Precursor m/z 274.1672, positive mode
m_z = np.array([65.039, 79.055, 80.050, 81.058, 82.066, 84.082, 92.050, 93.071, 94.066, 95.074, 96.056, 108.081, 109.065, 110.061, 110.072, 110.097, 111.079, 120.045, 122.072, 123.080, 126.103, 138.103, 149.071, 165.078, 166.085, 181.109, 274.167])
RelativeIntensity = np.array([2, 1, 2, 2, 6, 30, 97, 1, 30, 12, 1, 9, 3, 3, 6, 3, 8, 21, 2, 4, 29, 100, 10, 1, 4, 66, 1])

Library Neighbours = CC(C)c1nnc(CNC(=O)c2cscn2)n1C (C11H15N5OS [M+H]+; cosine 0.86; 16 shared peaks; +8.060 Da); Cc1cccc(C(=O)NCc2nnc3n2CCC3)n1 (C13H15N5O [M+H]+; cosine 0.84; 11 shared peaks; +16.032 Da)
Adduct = [M+H]+
Neutral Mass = 273.1590
Candidate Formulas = C6H21ClFN9 (+2.5 ppm), C12H24N3O2P (-2.5 ppm), C14H19N5O (+3.5 ppm); 10 CHNOPSFCl formulas within 10 ppm
Formula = C14H19N5O
Rdbe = 8
Smiles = c1(C(=O)NCc2nnc(C(C)C)n2C)cccc(C)n1
Instrument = Bruker timsTOF Pro 2
Collision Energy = 40 eV
Ccs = 169.5
